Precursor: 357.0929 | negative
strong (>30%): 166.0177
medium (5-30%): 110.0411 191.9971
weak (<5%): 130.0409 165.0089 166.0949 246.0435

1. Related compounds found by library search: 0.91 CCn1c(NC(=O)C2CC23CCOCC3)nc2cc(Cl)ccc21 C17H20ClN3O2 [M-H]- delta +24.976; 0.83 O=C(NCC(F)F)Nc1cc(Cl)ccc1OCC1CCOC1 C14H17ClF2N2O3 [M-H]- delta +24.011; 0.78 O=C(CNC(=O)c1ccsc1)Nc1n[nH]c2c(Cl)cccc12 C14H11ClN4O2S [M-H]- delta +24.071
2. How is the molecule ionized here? [M-H]-
3. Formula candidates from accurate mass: C18H16ClFN4O (+1.4 ppm), C21H15ClN4 (+4.6 ppm), C16H20FO6P (+5.6 ppm), C10H17F3N6O3S (-9.3 ppm); 119 CHNOPSFCl formulas within 10 ppm
4. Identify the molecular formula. C18H16ClFN4O
5. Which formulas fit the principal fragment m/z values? 191.9971 C8H3ClN3O-, 166.0177 C7H5ClN3-, 130.0409 C7H4N3-, 110.0411 C6H5FN-
6. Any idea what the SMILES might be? O=C(Nc1nc2c(Cl)cccc2[nH]1)C1CCN(c2ccccc2F)C1
7. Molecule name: N-(4-chloro-1H-1,3-benzodiazol-2-yl)-1-(2-fluorophenyl)pyrrolidine-3-carboxamide
8. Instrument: Bruker timsTOF Pro 2
9. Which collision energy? 40 eV
10. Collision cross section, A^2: 183.7
